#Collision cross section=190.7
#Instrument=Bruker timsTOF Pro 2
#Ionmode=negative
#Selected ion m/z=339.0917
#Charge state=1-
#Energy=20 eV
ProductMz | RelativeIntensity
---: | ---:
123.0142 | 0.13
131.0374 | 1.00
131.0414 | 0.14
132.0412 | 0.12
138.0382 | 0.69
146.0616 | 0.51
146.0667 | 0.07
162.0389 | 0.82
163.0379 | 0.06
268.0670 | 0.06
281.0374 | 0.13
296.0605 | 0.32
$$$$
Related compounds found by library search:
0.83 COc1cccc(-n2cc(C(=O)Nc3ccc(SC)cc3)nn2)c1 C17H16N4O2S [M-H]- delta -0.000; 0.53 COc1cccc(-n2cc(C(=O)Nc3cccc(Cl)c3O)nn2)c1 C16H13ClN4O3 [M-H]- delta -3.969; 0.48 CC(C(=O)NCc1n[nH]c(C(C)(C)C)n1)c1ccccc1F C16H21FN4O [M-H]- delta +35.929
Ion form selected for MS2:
[M-H]-
Neutral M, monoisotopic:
340.0994
Molecular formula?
C17H16N4O2S
Identify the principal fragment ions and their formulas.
138.0382 C7H8NS-, 123.0142 C6H5NS-
Structural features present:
amide; methoxy; thioether; benzene ring
Inferred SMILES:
COc1ccc(-n2cc(C(=O)Nc3cccc(SC)c3)nn2)cc1
